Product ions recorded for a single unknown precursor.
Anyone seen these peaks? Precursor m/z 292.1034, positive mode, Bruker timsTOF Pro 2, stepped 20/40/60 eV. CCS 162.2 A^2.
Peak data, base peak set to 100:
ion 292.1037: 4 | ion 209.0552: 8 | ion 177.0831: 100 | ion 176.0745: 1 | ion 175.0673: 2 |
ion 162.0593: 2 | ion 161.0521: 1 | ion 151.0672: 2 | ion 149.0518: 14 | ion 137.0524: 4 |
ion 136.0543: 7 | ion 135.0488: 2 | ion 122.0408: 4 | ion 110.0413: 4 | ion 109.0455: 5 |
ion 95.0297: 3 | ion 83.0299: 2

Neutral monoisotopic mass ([M+H]+): 292.1034 - 1.0073 = 291.0961 Da
Accurate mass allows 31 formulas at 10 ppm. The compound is C13H14FN5S (+2.5 ppm, 9 rings plus double bonds).
Top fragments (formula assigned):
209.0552 C10H10FN2S+, loss of C3H5N3
177.0831 C10H10FN2+, loss of C3H5N3S
149.0518 C8H6FN2+, loss of C5H9N3S
137.0524 C7H6FN2+, loss of C6H9N3S
109.0455 C7H6F+, loss of C6H9N5S; fluorobenzyl
Substructures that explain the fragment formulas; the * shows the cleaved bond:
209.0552 *SCc1nc2cc(F)ccc2n1CC
177.0831 *Cc1nc2cc(F)ccc2n1CC
137.0524 *c1nc2cc(F)ccc2n1*
Pretty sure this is CCn1c(CSc2nncn2C)nc2cc(F)ccc21 - formula checks out as C13H14FN5S.
